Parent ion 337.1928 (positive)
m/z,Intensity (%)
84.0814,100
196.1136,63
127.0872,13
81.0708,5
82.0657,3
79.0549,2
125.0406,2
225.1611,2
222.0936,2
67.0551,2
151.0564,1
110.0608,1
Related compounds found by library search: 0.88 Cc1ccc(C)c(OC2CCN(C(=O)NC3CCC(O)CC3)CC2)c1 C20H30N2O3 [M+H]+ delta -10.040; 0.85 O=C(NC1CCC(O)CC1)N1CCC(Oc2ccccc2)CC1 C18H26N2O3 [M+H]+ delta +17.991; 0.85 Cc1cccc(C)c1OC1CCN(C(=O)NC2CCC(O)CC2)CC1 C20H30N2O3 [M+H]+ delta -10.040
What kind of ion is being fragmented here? [M+H]+
How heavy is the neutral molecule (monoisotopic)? 336.1849
Formula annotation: C18H25FN2O3
Assign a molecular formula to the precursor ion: C18H26FN2O3+
Structure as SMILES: C1CCC(COc2ccc(F)cc2)N1C(=O)NC1CCC(O)CC1
MS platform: Bruker timsTOF Pro 2
Collision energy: 40 eV
CCS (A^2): 187.9
